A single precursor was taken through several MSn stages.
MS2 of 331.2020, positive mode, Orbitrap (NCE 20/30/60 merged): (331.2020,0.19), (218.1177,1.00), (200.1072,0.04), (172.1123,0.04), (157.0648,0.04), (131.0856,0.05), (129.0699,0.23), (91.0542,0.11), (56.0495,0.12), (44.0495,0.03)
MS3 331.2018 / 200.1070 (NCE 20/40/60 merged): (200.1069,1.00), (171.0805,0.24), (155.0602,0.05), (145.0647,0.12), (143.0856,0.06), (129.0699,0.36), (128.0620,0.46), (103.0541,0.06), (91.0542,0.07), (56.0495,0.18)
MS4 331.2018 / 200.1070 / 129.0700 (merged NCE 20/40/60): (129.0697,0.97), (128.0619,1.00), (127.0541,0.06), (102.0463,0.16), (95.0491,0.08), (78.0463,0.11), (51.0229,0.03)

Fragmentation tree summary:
C19H27N2O3+, minus C6H13NO2 gives C13H14NO+, minus C3H5NO gives C10H9+
adduct: [M+H]+
formula: C19H26N2O3
smiles: CC(C(=O)NC1CCCC1)N1CC(C(=O)O)C(c2ccccc2)C1
name: rac-(3R,4S)-1-[1-(cyclopentylcarbamoyl)ethyl]-4-phenylpyrrolidine-3-carboxylic acid
